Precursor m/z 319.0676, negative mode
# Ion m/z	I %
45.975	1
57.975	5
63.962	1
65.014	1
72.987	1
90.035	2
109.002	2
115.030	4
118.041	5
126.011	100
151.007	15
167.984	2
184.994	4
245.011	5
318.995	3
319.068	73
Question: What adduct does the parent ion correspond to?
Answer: [M-H]-
Question: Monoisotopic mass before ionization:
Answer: 320.0750
Question: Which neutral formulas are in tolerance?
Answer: C22H9FN2 (-0.3 ppm), C16H17ClN2OS (-0.4 ppm), C9H8F4N8O (-2.6 ppm), C13H15ClF2N2O3 (+3.0 ppm); 34 CHNOPSFCl formulas within 5 ppm
Question: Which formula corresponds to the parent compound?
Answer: C16H17ClN2OS
Question: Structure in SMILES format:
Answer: COc1ccc(CCNC(=S)Nc2cccc(Cl)c2)cc1
Question: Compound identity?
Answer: 1-(3-chlorophenyl)-3-[2-(4-methoxyphenyl)ethyl]thiourea
Question: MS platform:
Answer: Orbitrap ID-X, MSn scans merged into one pseudo-MS2
Question: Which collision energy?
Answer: NCE 15/20/30/40/60 merged
